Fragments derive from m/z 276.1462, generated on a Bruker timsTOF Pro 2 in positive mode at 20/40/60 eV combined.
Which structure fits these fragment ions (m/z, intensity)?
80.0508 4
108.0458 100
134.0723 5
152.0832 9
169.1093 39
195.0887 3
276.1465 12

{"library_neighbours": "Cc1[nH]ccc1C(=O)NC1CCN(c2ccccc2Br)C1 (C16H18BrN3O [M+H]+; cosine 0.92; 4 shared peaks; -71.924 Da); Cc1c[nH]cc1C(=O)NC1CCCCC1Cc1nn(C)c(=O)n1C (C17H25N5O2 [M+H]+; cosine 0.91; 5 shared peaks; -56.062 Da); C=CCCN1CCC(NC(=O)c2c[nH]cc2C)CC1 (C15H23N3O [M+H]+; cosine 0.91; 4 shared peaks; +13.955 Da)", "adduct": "[M+H]+", "neutral_mass": "275.1382", "formula": "C13H17N5O2", "fragments": "169.1093 C7H13N4O+, 152.0832 C7H10N3O+, 134.0723 C7H8N3+, 108.0458 C6H6NO+, 80.0508 C5H6N+", "smiles": "Cc1[nH]ccc1C(=O)NCC1CCC(c2ncn[nH]2)O1"}
